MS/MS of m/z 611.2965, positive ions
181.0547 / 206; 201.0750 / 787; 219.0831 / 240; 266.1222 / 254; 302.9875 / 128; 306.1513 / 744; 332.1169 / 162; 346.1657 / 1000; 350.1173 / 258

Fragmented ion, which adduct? [2M+H]+
What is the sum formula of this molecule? C17H23NO2S
Does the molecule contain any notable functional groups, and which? amide, alcohol, thioether, benzene ring, pyrrolidine
Top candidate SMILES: Cc1ccc(SC2CCCC2)c(C(=O)N2CCC(O)C2)c1
Instrument: Bruker timsTOF Pro 2
Collision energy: 40 eV
Collision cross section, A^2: 238.7
